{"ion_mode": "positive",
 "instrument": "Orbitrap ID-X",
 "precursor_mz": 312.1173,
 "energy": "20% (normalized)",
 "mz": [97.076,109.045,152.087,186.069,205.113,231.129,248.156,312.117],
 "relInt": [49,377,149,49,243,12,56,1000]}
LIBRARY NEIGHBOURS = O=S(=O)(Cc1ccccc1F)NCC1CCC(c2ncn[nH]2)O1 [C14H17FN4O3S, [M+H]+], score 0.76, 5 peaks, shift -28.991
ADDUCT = [M+H]+
FORMULA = C14H18FN3O2S
SMILES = C(Cn1nc(C)cc1C)NS(=O)(=O)Cc1cccc(F)c1
